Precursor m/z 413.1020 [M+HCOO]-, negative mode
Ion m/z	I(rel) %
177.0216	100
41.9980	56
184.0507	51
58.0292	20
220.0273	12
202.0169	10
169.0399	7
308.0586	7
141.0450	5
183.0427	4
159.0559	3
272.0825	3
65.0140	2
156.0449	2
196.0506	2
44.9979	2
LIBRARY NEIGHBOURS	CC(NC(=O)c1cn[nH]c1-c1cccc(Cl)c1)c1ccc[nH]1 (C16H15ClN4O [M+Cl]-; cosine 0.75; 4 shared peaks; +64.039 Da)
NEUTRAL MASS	368.1040
CANDIDATE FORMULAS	C19H17ClN4O2 (-0.6 ppm), C25H17FS (+0.8 ppm), C17H18F6S (+1.2 ppm), C9H23ClF2N6OS2 (+1.8 ppm); 68 CHNOPSFCl formulas within 5 ppm
FORMULA	C19H17ClN4O2
PRECURSOR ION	C20H18ClN4O4-
FRAGMENTS	308.0586 C17H11ClN3O-, 220.0273 C10H7ClN3O-, 202.0169 C10H5ClN3-, 169.0399 C10H5N2O-, 58.0292 C2H4NO-, 41.9980 CNO-
DIAGNOSTIC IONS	41.9980 = cyanate
SMILES	NC(=O)CC(NC(=O)c1cn[nH]c1-c1ccccc1Cl)c1ccccc1
INSTRUMENT	Orbitrap ID-X
COLLISION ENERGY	60% (normalized)
